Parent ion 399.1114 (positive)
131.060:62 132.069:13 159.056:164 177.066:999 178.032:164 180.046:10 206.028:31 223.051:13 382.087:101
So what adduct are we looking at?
[M+H]+
Mass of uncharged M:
398.1049
From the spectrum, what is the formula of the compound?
C19H18N4O4S
For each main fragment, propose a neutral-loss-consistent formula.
382.087 C19H16N3O4S+; 206.028 C10H8NO2S+; 178.032 C9H8NOS+; 177.066 C9H9N2O2+; 159.056 C9H7N2O+; 131.060 C8H7N2+
Best-matching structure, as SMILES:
NC(=O)c1c(NC(=O)COC(=O)Cn2cnc3ccccc32)sc2c1CCC2
So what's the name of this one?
({3-carbamoyl-4H,5H,6H-cyclopenta[b]thiophen-2-yl}carbamoyl)methyl 2-(1H-1,3-benzodiazol-1-yl)acetate
MS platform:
Bruker timsTOF Pro 2
Collision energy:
40 eV
Collision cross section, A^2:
196.2
